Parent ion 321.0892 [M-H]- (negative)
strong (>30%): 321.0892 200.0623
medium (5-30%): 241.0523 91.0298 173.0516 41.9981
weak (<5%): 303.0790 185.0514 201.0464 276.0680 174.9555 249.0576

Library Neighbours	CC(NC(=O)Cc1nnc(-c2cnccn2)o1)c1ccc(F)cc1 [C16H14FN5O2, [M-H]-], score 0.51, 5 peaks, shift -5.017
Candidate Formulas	C16H11FN6O (-4.2 ppm), C10H19ClN6O2S (-4.3 ppm), C11H22F3O3PS (-4.5 ppm); 32 CHNOPSFCl formulas within 5 ppm
Formula	C16H11FN6O
Precursor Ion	C16H10FN6O-
Class	Benzodiazines
Smiles	O=C(NNc1nc2cc(F)ccc2n2cccc12)c1cnccn1
Instrument	Orbitrap ID-X
Collision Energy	NCE 20/45/60 merged
